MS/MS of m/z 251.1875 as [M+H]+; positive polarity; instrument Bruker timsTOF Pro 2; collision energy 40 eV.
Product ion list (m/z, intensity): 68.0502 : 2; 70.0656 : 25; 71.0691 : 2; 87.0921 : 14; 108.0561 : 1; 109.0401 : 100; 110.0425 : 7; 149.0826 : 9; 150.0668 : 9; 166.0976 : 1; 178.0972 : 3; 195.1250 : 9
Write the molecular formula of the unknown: C13H22N4O. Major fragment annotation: 195.1250 C9H15N4O+; 150.0668 C7H8N3O+; 149.0826 C7H9N4+; 109.0401 C5H5N2O+; 87.0921 C4H11N2+; 70.0656 C4H8N+. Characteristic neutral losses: C4H8 (butene) to 195.1250. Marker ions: 70.0656 = pyrrolinium (proline/pyrrolidine immonium). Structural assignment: C1CN(C(=O)c2cc(C)n(C(C)(C)C)n2)CC1N.
